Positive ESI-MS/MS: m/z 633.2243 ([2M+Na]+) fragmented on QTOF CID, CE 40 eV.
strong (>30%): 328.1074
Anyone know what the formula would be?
C15H16FN3O3
